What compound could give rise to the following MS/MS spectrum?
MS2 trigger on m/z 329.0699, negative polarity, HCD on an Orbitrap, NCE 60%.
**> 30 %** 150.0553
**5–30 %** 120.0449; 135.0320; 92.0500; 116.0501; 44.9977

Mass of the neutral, [M+Cl]- basis: 329.0699 - 34.9694 = 294.1005 Da
Mass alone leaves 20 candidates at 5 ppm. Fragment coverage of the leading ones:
C17H14N2O3 +0.2 ppm, 100%
C10H14N8OS -2.1 ppm, 92%
C12H15ClN6O +3.1 ppm, 92%
C14H15FN2O4 -3.7 ppm, 100%
C11H15N6O2P +3.7 ppm, 100%
Candidate C17H14N2O3 preferred (+0.2 ppm, RDBE 12); candidates such as C14H15FN2O4 achieve the same coverage only with more heteroatom kinds.
The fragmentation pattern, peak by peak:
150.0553 C8H8NO2-, loss of C9H6ClNO
120.0449 C7H6NO-, loss of C10H8ClNO2
116.0501 C8H6N-, loss of C9H8ClNO3
92.0500 C6H6N-, loss of C11H8ClNO3
44.9977 CHO2-, loss of C16H13ClN2O
The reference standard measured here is Cephalandole B, C17H14N2O3, COC(=O)c1ccccc1NC(=O)c1c[nH]c2ccccc12.
